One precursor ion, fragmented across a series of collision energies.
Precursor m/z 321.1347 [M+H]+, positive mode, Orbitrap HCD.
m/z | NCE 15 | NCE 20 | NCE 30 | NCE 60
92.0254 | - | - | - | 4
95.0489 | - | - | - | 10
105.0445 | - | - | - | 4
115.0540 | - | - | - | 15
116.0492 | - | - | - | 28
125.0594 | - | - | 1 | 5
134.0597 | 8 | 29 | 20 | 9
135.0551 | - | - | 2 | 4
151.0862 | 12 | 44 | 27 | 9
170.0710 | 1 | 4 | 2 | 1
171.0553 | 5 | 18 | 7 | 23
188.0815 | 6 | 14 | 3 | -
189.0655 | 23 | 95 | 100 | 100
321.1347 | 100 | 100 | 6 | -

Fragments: 188.0815 C10H10N3O+; 171.0553 C10H7N2O+; 151.0862 C8H11N2O+; 134.0597 C8H8NO+; 116.0492 C8H6N+; 95.0489 C6H7O+
Formula: C18H16N4O2
Smiles: c1(OC)ccc(C=NNC(=O)c2cc(-c3ccccc3)n[nH]2)cc1
